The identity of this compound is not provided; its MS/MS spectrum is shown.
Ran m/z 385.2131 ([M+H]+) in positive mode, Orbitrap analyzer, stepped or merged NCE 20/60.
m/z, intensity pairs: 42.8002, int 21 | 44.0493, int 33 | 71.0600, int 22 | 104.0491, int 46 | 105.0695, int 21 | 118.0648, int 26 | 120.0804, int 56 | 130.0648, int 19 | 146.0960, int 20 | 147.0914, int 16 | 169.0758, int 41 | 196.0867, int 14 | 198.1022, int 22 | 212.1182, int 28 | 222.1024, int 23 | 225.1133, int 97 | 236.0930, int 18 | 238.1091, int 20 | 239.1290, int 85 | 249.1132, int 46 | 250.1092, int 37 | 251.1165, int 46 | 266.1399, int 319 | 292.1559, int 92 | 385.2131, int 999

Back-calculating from [M+H]+, 385.2131 - 1.0073 yields a neutral mass of 384.2058 Da.
Accurate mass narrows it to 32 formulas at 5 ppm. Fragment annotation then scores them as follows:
C19H29FN2O5 -0.6 ppm, 84%
C23H24N6 -1.1 ppm, 98%
C20H33FN2S2 -2.9 ppm, 87%
C20H25FN6O -4.1 ppm, 98%
Candidate C23H24N6 preferred (-1.1 ppm, RDBE 15); candidates such as C20H25FN6O achieve the same coverage only with more heteroatom kinds.
Explained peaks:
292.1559 C17H18N5+, loss of C6H7N
266.1399 C15H16N5+, loss of C8H9N
251.1165 C14H13N5+, loss of C9H12N
250.1092 C14H12N5+, loss of C9H13N
249.1132 C15H13N4+, loss of C8H12N2
225.1133 C13H13N4+, loss of C10H12N2
120.0804 C8H10N+, loss of C15H15N5
104.0491 C7H6N+, loss of C16H19N5
44.0493 C2H6N+, loss of C21H19N5
Parts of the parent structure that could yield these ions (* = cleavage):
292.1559 *CCN(CC*)c1ncnc2c1cnn2-c1cc(C)ccc1C
225.1133 *c1ncnc2c1cnn2-c1cc(C)ccc1C
This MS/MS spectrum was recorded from Cc1ccc(C)c(-n2ncc3c(N4CCN(c5ccccc5)CC4)ncnc32)c1, which has the formula C23H24N6.
